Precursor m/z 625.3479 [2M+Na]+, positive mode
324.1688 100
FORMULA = C17H23N3O2
INSTRUMENT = Bruker timsTOF Pro 2
COLLISION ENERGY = 20/40/60 eV combined
CCS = 247.0
